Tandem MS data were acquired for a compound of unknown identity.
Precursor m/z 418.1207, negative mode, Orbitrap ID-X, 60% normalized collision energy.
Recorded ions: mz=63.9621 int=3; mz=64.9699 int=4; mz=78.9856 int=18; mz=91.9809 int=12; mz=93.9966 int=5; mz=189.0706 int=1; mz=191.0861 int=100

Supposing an [M+HCOO]- ion, M works out to 418.1207 - 44.9982 = 373.1225 Da.
formula_candidates=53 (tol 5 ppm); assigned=C16H24ClN3O3S; error=-0.5 ppm; rdbe=6
Top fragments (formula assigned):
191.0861 C7H15N2O2S-, loss of C10H10ClNO3
93.9966 CH4NO2S-, loss of C16H21ClN2O3
91.9809 CH2NO2S-, loss of C16H23ClN2O3
78.9856 CH3O2S-, loss of C16H22ClN3O3
64.9699 HO2S-, loss of C17H24ClN3O3
63.9621 O2S-, loss of C17H25ClN3O3
For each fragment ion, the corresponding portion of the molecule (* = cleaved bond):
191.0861 *N1CCCCC1CNS(C)(=O)=O
93.9966 *NS(C)(=O)=O
91.9809 *NS(C)(=O)=O
78.9856 *S(C)(=O)=O
With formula C16H24ClN3O3S, the structure that explains the spectrum is CS(=O)(=O)NCC1CCCCN1C(=O)NCCc1ccc(Cl)cc1.
